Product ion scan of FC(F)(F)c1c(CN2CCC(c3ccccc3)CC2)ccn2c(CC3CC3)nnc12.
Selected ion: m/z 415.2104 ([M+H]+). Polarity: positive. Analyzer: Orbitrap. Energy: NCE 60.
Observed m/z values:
- +++, >30%: 185.095 [C11H11N3+] 213.051 226.059 [C10H7F3N3+] 239.067 253.083 254.091 [C12H11F3N3+]
- ++, 5-30%: 56.049 [C3H6N+] 78.034 119.086 [C9H11+] 146.021 184.087 [C11H10N3+] 242.090 [C11H11F3N3+]
